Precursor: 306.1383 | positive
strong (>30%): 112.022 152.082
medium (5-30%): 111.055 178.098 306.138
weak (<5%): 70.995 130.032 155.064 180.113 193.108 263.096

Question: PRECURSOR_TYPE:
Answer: [M+H]+
Question: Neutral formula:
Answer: C14H19N5OS
Question: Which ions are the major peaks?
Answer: 263.096 C12H15N4OS+; 193.108 C9H13N4O+; 178.098 C9H12N3O+; 152.082 C7H10N3O+; 112.022 C5H6NS+; 111.055 C5H7N2O+
Question: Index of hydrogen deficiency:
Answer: 8
Question: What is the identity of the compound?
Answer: 4-methoxy-6-{4-[(2-methyl-1,3-thiazol-4-yl)methyl]piperazin-1-yl}pyrimidine
Question: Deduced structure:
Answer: COc1cc(N2CCN(Cc3csc(C)n3)CC2)ncn1
Question: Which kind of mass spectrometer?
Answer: Orbitrap ID-X
Question: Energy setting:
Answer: NCE 30
